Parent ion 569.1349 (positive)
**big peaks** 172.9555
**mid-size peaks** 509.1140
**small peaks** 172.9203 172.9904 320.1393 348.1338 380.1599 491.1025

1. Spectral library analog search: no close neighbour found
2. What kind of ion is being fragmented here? [M+H]+
3. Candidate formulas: C28H26Cl2N4O5 (-0.7 ppm), C18H29ClN8O7S2 (-2.3 ppm), C18H20F4N8O9 (-2.3 ppm), C18H29Cl2F3N6O5S (+4.7 ppm); 419 CHNOPSFCl formulas within 5 ppm
4. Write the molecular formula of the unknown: C28H26Cl2N4O5
5. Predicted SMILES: COC(=O)C(Cc1ccc(-n2c(=O)c3cc(N(C)C)ccc3n(C)c2=O)cc1)NC(=O)c1c(Cl)cccc1Cl
6. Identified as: Carotegrast methyl
7. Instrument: Orbitrap ID-X
8. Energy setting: NCE 30%
